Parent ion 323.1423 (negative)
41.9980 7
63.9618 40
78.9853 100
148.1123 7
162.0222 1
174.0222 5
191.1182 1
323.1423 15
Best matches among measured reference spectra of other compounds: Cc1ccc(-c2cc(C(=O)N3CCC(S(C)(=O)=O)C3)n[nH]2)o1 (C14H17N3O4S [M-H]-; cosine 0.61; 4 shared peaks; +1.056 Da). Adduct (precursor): [M-H]-. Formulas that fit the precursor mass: C9H18F6N6 (-0.4 ppm), C17H17FN6 (-0.9 ppm), C15H26ClFO4 (-2.4 ppm), C16H24N2O3S (-3.7 ppm); 20 CHNOPSFCl formulas within 5 ppm. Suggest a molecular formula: C16H24N2O3S. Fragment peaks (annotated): 78.9853 CH3O2S-, 63.9618 O2S-, 41.9980 CNO-. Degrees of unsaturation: 6. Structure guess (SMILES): CC(C)(C)c1ccc(NC(=O)N2CCC(S(C)(=O)=O)C2)cc1. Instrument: Orbitrap ID-X. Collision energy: merged NCE 20/30/60.
